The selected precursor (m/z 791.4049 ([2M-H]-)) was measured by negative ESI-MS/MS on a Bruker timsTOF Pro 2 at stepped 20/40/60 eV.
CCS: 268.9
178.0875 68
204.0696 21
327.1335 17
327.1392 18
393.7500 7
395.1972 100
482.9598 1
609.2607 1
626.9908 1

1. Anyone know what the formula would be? C23H28N2O4
2. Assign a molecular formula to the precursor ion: C46H55N4O8-
3. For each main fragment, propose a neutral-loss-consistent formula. 395.1972 C23H27N2O4-; 327.1335 C18H19N2O4-; 178.0875 C10H12NO2-
4. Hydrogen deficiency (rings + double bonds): 11
5. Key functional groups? phenol; urea; benzene ring; morpholine
6. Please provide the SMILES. O=C(NCc1ccccc1OC1CCCC1)N1CCOC(c2cccc(O)c2)C1
